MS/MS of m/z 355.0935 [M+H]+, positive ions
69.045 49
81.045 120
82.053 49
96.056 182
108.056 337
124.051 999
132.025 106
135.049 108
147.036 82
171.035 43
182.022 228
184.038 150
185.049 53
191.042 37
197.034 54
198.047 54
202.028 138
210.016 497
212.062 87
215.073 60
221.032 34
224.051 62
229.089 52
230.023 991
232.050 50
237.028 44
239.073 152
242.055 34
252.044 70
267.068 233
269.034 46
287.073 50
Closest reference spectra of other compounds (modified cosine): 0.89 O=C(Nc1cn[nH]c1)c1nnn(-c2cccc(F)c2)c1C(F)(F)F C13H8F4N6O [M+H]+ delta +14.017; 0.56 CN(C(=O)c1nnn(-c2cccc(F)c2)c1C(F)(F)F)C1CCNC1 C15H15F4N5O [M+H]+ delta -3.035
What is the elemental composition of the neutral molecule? C14H10F4N6O
Elucidated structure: Cn1cc(NC(=O)c2nnn(-c3ccc(F)cc3)c2C(F)(F)F)cn1
Instrument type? Bruker timsTOF Pro 2
CE: 40 eV
Collision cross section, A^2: 183.0
